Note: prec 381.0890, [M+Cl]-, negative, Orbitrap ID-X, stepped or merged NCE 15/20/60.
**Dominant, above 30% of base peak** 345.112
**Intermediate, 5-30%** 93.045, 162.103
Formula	C17H19ClN4O2
Neutral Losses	ClH (hydrogen chloride) to 345.112
Rdbe	10
Smiles	COc1cc(NC(=O)N2CCN(c3ccncc3)CC2)ccc1Cl
